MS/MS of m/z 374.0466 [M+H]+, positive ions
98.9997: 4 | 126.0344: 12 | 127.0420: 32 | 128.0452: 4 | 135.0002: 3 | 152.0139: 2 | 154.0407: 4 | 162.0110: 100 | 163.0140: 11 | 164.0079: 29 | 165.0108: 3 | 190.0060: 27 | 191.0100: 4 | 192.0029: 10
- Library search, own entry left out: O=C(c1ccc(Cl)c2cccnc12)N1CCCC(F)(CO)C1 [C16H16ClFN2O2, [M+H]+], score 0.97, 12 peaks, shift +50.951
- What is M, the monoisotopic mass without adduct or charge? 373.0385
- Chemical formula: C18H13Cl2N3O2
- Peak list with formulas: 190.0060 C10H5ClNO+, 162.0110 C9H5ClN+, 127.0420 C9H5N+, 126.0344 C9H4N+
- Structure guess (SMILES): CNC(=O)c1cc(NC(=O)c2cc(Cl)cc3cccnc23)ccc1Cl
- Assigned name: 6-chloro-N-[4-chloro-3-(methylcarbamoyl)phenyl]quinoline-8-carboxamide
- Instrument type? Bruker timsTOF Pro 2
- Energy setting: 60 eV
- CCS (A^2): 190.4
